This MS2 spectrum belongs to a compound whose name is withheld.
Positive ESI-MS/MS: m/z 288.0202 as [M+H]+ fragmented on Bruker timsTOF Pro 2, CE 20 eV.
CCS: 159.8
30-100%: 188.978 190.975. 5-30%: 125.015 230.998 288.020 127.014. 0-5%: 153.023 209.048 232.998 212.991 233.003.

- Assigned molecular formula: C10H10ClN3O3S
- Please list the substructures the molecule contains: sulfonamide, benzene ring, aryl chloride
- Inferred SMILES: Cc1ccc(S(=O)(=O)Nc2nonc2C)cc1Cl
- Substance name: 3-chloro-4-methyl-N-(4-methyl-1,2,5-oxadiazol-3-yl)benzene-1-sulfonamide
